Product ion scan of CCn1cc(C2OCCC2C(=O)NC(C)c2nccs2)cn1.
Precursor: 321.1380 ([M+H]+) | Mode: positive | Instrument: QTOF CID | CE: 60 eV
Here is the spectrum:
{"peaks": [[112.022, 100, "C5H6NS+"], [97.029, 18, "C5H5O2+"], [81.045, 9, "C4H5N2+"], [94.065, 8, "C6H8N+"], [109.076, 7, "C6H9N2+"], [114.018, 6], [121.077, 6, "C7H9N2+"], [69.034, 4, "C4H5O+"], [107.061, 3, "C6H7N2+"], [119.061, 3, "C7H7N2+"], [95.025, 3, "C4H3N2O+"], [95.061, 3, "C5H7N2+"], [80.050, 3, "C5H6N+"], [77.039, 3], [86.006, 2, "C3H4NS+"], [137.108, 2, "C8H13N2+"]]}
CCS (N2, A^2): 168.6
